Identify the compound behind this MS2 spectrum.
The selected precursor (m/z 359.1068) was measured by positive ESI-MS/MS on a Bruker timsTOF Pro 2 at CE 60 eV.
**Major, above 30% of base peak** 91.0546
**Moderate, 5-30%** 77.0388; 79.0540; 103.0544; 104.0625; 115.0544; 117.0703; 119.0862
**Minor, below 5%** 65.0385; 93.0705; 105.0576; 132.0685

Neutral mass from [M+H]+: 359.1068 - 1.0073 = 358.0995 Da.
118 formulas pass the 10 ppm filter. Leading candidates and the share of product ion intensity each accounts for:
C11H18N8O2S2 +0.3 ppm, 100%
C19H14N6S -1.5 ppm, 100%
C18H18N2O4S +2.2 ppm, 100%
C20H20Cl2N2 -2.3 ppm, 100%
C21H15ClN4 +2.8 ppm, 100%
Both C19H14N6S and C18H18N2O4S rationalize the MS/MS pattern to the same extent, and the correct formula is C18H18N2O4S (+2.2 ppm, RDBE 11).
Main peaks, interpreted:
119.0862 C9H11+, loss of C9H8N2O4S
117.0703 C9H9+, loss of C9H10N2O4S
104.0625 C8H8+, loss of C10H11N2O4S
103.0544 C8H7+, loss of C10H12N2O4S
91.0546 C7H7+, loss of C11H12N2O4S; benzyl/tropylium
79.0540 C6H7+, loss of C12H12N2O4S
77.0388 C6H5+, loss of C12H14N2O4S; phenyl
Assigned: N-(2-methyl-1,3-dioxo-2,3-dihydro-1H-isoindol-4-yl)-3-(propan-2-yl)benzene-1-sulfonamide / C18H18N2O4S / C1(=O)c2c(NS(=O)(=O)c3cccc(C(C)C)c3)cccc2C(=O)N1C
